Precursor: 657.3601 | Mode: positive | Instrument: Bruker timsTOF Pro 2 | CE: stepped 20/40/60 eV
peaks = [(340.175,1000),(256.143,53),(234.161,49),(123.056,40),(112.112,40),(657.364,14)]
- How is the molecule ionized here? [2M+Na]+
- Identify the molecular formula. C16H23N5O2
- What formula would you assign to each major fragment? 340.175 C16H23N5NaO2+, 256.143 C13H19N3NaO+, 234.161 C13H20N3O+
- Anyone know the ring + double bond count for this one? 8
- SMILES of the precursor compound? Cc1nc(C2(NC(=O)c3n[nH]c(C)c3C)CCCCCC2)no1
